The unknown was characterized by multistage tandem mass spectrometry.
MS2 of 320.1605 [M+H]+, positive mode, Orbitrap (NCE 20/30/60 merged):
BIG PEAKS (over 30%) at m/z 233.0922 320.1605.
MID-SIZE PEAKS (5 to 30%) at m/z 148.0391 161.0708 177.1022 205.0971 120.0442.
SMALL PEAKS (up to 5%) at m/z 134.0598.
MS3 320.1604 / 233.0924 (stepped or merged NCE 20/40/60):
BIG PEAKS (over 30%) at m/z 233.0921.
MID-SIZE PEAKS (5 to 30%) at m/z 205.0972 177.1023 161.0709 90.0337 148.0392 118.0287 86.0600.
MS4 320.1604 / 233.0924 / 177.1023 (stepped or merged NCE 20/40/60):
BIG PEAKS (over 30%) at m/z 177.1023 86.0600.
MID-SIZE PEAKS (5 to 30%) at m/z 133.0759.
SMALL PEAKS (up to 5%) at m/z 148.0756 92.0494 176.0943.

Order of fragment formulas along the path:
C16H22N3O4+, minus C4H9NO gives C12H13N2O3+, minus C2O2 gives C10H13N2O+
Formula: C16H21N3O4
Class: Benzene and substituted derivatives / Benzoic acids and derivatives
Smiles: Nc1cc(C(=O)N2CCOCC2)cc(C(=O)N2CCOCC2)c1
